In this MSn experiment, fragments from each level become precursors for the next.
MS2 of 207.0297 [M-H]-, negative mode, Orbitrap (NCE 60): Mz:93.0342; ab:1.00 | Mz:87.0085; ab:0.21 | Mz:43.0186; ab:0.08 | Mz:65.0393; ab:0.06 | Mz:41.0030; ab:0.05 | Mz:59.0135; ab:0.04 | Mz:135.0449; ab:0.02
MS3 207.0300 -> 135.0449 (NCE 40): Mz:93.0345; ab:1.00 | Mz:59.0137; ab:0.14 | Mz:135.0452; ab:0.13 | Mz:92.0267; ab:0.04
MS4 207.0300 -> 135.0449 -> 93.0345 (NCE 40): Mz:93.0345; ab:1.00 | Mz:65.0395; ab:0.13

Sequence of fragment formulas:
C10H7O5- -(C2O3)-> C8H7O2- -(C2H2O)-> C6H5O-
Give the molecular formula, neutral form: C10H8O5. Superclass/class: Benzene and substituted derivatives / Phenoxyacetic acid derivatives. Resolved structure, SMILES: C=C(Oc1cccc(C(=O)O)c1)C(=O)O. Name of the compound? 3-[(1-Carboxyvinyl)oxy]benzoic acid. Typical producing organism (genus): Streptomyces.
